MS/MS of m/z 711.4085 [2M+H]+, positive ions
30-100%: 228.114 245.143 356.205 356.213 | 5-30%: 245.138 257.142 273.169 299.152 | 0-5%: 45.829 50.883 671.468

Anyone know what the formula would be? C19H25N5O2. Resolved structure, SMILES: CCNC(=O)C1CN(C(=O)c2nc(C)n(-c3ccccc3C(C)C)n2)C1. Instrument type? Bruker timsTOF Pro 2. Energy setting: 60 eV. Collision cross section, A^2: 266.5.
